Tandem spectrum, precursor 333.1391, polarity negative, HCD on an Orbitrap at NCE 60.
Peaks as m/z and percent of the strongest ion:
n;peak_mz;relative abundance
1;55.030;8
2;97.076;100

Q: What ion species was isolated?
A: [M-H]-
Q: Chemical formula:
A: C16H22N4O2S
Q: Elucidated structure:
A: CCCCn1c(CNC(=O)c2ccc(OC)cc2)nnc1SC
